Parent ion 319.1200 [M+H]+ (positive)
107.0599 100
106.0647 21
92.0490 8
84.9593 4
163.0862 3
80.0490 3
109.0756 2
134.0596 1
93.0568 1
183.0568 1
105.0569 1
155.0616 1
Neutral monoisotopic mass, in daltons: 318.1135
Formula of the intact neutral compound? C17H19ClN2O2
Compound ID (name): 2-(4-chloro-3,5-dimethylphenoxy)-N-(pyridin-3-ylmethyl)propanamide
Candidate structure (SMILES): O(c1cc(C)c(Cl)c(C)c1)C(C)C(=O)NCc1cccnc1
MS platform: Orbitrap ID-X
Which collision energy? NCE 60%
